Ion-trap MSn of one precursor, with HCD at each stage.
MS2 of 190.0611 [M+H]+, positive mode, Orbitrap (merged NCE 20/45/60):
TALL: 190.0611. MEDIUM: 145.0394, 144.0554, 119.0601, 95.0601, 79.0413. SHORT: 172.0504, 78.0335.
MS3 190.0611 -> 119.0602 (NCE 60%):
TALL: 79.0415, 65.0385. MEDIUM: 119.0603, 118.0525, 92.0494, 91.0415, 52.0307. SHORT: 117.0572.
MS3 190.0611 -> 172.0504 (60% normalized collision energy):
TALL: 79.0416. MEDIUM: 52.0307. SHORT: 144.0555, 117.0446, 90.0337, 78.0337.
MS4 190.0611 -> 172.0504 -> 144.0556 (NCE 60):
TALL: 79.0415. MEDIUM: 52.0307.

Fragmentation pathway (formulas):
C9H8N3O2+ -(H2O)-> C9H6N3O+ -(CO)-> C8H6N3+
1. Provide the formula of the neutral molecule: C9H7N3O2
2. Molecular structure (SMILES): O=C(O)c1cnn(-c2ccncc2)c1
